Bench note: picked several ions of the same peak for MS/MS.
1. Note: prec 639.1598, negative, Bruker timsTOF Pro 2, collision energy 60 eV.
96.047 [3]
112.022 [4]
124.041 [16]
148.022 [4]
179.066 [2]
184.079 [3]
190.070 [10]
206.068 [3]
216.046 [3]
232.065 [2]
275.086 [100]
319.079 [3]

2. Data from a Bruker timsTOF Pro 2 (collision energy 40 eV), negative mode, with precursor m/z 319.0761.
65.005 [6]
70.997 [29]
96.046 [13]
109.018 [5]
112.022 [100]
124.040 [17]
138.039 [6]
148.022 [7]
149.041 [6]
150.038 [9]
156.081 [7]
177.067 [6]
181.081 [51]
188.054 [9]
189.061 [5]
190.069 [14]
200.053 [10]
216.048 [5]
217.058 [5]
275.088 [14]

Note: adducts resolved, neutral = 320.0835 from 639.1598 as [2M-H]-; 320.0834 from 319.0761 as [M-H]-.
formula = C15H16N2O4S
fragments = from the [2M-H]- precursor, 275.086 C14H15N2O2S-; 148.022 C8H6NS-; 124.041 C6H6NO2-; 112.022 C5H6NS-
smiles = Cc1nc2c(s1)C(N(C)C(=O)c1cc(C(=O)O)co1)CCC2
